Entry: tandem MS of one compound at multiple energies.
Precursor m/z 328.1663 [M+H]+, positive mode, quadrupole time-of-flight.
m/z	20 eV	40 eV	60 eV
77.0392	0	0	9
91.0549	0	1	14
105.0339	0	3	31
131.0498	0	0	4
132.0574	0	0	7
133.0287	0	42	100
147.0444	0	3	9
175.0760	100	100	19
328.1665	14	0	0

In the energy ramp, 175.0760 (C11H11O2+) starts as the base peak and 133.0287 (C8H5O2+) ends as it.
- Which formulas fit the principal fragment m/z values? 175.0760 C11H11O2+; 133.0287 C8H5O2+; 105.0339 C7H5O+; 91.0549 C7H7+
- Write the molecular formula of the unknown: C18H21N3O3
- Predicted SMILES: Cc1nc(C2CCCN2C(=O)c2cccc3c2OC(C)C3C)no1
